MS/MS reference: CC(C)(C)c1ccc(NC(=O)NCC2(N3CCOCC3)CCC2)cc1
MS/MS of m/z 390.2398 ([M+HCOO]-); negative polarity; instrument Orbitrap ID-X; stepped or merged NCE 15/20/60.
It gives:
m/z,intensidade,atribuição
44.998,100,
148.113,33,C10H14N-
344.234,21,C20H30N3O2-
390.240,18,
